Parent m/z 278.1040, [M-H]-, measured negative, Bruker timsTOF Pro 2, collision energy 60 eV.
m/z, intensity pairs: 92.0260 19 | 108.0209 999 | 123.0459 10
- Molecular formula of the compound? C14H17NO5
- Looking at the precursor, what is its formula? C14H16NO5-
- Double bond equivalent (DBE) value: 7
- Structure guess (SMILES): COc1ccccc1OCC(=O)N(CC(=O)O)C1CC1
